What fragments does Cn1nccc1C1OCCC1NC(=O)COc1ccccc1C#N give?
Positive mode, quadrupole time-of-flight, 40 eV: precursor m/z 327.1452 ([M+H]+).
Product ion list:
m 5 to 30% | 104.0505 120.0451 123.0925 127.0635 138.1033 139.0749 148.0878 149.0945 162.1034 164.0850
s over 30% | 95.0617 109.0773 121.0772 123.0564 132.0452 133.0769 150.1035 151.0874 190.0982 191.1058
CCS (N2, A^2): 172.6
